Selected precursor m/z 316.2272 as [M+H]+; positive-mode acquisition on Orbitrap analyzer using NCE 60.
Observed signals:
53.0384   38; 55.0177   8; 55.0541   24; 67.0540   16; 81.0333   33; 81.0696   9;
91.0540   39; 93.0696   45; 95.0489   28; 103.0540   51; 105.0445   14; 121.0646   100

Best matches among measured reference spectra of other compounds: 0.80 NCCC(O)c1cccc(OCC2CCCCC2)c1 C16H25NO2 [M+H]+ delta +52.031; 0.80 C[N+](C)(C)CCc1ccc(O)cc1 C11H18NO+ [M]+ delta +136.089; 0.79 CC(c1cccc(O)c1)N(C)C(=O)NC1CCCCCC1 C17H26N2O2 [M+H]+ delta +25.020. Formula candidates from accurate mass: C20H29NO2 (+0.3 ppm), C10H27F2N7O2 (+1.6 ppm), C13H29N7S (-1.9 ppm), C15H30ClN5 (+3.0 ppm), C17H30FNO3 (-3.3 ppm); 6 CHNOPSFCl formulas within 5 ppm. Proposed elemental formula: C20H29NO2.
